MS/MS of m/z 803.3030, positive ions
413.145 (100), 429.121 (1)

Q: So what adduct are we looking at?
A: [2M+Na]+
Q: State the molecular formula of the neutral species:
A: C21H21F3N2O2
Q: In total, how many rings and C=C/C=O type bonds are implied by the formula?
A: 11
Q: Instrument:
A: Bruker timsTOF Pro 2
Q: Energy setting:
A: 20 eV
Q: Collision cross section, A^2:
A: 272.8
